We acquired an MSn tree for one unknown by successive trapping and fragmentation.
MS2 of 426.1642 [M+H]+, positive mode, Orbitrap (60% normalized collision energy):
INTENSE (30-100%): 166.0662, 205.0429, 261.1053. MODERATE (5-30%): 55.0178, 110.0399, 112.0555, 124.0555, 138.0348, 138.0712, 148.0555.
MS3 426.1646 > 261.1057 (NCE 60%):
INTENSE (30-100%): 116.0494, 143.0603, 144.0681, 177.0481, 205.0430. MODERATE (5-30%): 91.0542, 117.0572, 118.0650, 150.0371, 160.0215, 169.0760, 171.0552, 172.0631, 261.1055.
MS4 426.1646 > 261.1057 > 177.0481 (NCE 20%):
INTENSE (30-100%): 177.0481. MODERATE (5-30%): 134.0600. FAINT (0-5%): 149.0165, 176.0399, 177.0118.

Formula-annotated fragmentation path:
C23H25FN3O2S+ -(C9H8FNO)-> C14H17N2OS+ -(C5H8O)-> C9H9N2S+
1. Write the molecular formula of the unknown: C23H24FN3O2S
2. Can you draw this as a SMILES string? S(CCC(=O)Nc1ccc(F)cc1)c1nc2c(c(CC)c1C#N)C(=O)CC(C)(C)C2
